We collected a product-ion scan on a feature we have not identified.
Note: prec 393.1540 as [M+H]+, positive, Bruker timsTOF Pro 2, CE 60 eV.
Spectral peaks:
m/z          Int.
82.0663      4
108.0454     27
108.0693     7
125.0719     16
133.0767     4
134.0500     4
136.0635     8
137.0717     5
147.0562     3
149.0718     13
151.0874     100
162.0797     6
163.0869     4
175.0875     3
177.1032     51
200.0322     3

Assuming [M+H]+, subtracting the adduct gives 393.1540 - 1.0073 = 392.1467 Da for the neutral.
Accurate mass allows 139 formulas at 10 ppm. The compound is C19H19F3N4O2 (+1.8 ppm, 11 rings plus double bonds).
Breaking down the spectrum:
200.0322 C9H5F3NO+, loss of C10H15N3O
163.0869 C9H11N2O+, loss of C10H9F3N2O
136.0635 C7H8N2O+, loss of C12H12F3N2O
82.0663 C5H8N+, loss of C14H12F3N3O2
Answer: 2-{[4-(4-methoxypyridin-2-yl)piperazin-1-yl]methyl}-5-(trifluoromethyl)-1,3-benzoxazole; C19H19F3N4O2; COc1ccnc(N2CCN(Cc3nc4cc(C(F)(F)F)ccc4o3)CC2)c1
